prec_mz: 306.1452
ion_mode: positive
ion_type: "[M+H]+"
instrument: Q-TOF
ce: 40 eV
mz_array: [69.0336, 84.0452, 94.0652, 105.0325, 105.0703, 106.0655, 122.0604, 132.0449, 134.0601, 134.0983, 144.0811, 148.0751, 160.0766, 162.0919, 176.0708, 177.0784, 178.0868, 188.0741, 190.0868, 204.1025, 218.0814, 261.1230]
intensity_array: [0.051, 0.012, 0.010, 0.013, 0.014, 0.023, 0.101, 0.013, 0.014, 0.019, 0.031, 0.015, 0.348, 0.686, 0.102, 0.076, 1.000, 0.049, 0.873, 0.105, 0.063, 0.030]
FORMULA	C15H19N3O4
SMILES	CC(NC(=O)COc1ccc(N2CCCC2=O)cc1)C(N)=O
